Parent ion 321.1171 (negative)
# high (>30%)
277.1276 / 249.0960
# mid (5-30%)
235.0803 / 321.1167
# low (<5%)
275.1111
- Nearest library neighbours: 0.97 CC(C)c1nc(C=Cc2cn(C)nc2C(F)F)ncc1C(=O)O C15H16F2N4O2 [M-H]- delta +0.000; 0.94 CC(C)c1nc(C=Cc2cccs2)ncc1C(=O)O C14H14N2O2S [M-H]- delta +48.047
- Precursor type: [M-H]-
- Exact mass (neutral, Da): 322.1241
- Which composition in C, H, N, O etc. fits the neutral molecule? C15H16F2N4O2
- Identify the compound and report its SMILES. CC(C)c1nc(C=Cc2cnn(CC(F)F)c2)ncc1C(=O)O
- MS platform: Bruker timsTOF Pro 2
- Which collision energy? 20 eV
- CCS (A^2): 188.2
